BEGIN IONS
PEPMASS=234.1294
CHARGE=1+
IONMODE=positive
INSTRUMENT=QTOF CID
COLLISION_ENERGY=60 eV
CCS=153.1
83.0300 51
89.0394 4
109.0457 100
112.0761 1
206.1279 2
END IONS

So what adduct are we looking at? [M+H-NH3]+
Uncharged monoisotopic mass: 250.1481
Empirical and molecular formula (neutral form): C14H19FN2O
Fragment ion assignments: 109.0457 C7H6F+
Degrees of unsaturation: 6
Structure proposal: NC1CCCC(C(=O)NCc2cccc(F)c2)C1
